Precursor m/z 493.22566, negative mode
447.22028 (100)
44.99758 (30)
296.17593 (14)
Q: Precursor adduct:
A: [M+HCOO]-
Q: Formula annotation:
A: C26H29FN4O2
Q: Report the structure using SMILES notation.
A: CC(C)c1nc2c(c(=O)n1CC(=O)NCc1ccc(F)cc1)CCN(Cc1ccccc1)C2
Q: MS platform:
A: Orbitrap ID-X
Q: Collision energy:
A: NCE 20
